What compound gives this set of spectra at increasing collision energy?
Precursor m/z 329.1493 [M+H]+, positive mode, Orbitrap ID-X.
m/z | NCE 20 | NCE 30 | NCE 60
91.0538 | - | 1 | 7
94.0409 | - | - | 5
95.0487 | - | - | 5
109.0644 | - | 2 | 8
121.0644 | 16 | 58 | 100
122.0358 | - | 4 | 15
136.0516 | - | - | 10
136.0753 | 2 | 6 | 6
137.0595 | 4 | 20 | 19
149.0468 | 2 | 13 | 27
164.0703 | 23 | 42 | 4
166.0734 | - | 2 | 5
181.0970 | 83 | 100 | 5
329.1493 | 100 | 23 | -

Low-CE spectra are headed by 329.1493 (C18H21N2O4+); high-CE spectra are headed by 121.0644 (C8H9O+).
1. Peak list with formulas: 181.0970 C9H13N2O2+; 164.0703 C9H10NO2+; 149.0468 C8H7NO2+; 137.0595 C8H9O2+; 122.0358 C7H6O2+; 121.0644 C8H9O+
2. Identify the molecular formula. C18H20N2O4
3. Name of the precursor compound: N'-(2,3-dimethoxybenzylidene)-2-(4-methoxyphenyl)acetohydrazide
4. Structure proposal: COc1ccc(CC(=O)NN=Cc2cccc(OC)c2OC)cc1
